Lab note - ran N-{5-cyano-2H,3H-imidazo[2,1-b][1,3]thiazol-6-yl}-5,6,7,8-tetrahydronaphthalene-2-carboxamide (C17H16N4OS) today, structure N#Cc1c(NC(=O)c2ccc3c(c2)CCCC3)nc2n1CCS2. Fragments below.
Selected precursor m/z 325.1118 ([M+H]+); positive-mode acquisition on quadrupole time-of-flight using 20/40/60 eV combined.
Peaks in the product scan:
(91.055,0.26)
(115.055,0.04)
(116.063,0.10)
(129.071,0.06)
(131.086,0.16)
(159.081,1.00)
(307.102,0.03)
(325.113,0.34)
Ion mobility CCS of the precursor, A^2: 257.4
